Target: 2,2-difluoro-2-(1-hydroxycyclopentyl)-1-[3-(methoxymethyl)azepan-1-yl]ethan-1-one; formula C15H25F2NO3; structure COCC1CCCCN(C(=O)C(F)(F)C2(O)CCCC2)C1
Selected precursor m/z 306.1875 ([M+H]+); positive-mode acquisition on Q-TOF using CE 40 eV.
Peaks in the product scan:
125.041 / 1.00
97.046 / 0.23
110.098 / 0.17
77.040 / 0.16
112.113 / 0.16
236.146 / 0.16
117.052 / 0.16
154.068 / 0.11
268.171 / 0.10
240.176 / 0.10
99.061 / 0.10
208.150 / 0.10
111.061 / 0.09
131.068 / 0.09
79.056 / 0.08
127.057 / 0.07
95.087 / 0.07
188.144 / 0.06
216.139 / 0.05
91.055 / 0.05
Ion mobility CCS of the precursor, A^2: 164.7
